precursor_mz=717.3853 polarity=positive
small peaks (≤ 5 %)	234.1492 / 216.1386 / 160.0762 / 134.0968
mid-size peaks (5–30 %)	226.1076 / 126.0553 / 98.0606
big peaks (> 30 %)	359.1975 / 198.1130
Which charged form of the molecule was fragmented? [2M+H]+
What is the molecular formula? C20H26N2O4
Peak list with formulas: 359.1975 C20H27N2O4+; 198.1130 C10H16NO3+; 126.0553 C6H8NO2+
What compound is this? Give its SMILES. O=C(C(OC(=O)C1CCC(=O)NC1)C(C)C)N1CCCc2ccccc21
Instrument: Bruker timsTOF Pro 2
CE: 20/40/60 eV combined
CCS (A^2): 258.0
